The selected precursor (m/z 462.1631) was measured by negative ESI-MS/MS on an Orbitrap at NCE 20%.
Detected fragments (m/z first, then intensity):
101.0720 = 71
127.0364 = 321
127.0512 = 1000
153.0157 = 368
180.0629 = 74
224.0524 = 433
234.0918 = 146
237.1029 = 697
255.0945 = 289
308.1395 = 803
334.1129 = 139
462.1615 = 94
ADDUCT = [M-H]-
PRECURSOR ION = C26H22F2N3O3-
FORMULA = C26H23F2N3O3
CLASS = Organic acids and derivatives > Carboxylic acids and derivatives > Amino acids, peptides, and analogues
GROUPS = amide; lactam; benzene ring; aryl fluoride
SMILES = CC(NC(=O)Cc1cc(F)cc(F)c1)C(=O)NC1C(=O)N(C)c2ccccc2-c2ccccc21
